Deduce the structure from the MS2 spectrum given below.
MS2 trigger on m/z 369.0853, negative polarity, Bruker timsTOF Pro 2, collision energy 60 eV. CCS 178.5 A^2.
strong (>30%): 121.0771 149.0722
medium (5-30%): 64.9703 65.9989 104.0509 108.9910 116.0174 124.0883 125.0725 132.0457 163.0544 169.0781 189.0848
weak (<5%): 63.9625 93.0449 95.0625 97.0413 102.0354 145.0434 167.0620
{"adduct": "[M-H]-", "formula": "C12H17F3N4O4S", "smiles": "Cc1onc(N)c1S(=O)(=O)NC1CCN(C(=O)CC(F)(F)F)CC1", "name": "3-amino-5-methyl-N-[1-(3,3,3-trifluoropropanoyl)piperidin-4-yl]-1,2-oxazole-4-sulfonamide"}
